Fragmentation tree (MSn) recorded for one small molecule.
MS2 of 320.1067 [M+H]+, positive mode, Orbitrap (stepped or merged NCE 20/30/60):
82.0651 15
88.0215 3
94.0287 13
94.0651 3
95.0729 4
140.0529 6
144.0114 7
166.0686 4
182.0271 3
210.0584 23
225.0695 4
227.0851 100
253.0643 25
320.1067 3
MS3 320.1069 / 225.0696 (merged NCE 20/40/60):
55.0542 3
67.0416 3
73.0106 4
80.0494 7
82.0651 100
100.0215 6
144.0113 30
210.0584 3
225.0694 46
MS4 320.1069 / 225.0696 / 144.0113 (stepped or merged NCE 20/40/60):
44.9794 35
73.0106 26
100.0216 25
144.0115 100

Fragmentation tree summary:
C15H18N3O3S+, minus C5H5NO gives C10H13N2O2S+, minus C5H7N gives C5H6NO2S+
FORMULA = C15H17N3O3S
SMILES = Cc1nc(C2CCN(C(=O)c3ccc[nH]3)CC2)sc1C(=O)O
